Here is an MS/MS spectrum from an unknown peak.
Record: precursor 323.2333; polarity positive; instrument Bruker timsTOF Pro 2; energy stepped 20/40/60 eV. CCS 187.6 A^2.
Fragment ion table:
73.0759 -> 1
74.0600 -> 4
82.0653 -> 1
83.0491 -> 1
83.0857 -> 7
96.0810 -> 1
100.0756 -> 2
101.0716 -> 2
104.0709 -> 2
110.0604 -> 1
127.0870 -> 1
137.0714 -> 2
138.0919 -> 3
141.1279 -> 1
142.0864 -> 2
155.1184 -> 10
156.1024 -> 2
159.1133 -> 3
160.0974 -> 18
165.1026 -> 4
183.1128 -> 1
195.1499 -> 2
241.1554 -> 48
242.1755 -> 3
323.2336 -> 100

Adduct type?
[M+H]+
Top-ranked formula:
C18H30N2O3
Enter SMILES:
CCC(OC1CCCCC1)C(=O)N1CC(NC(=O)C2CCC2)C1
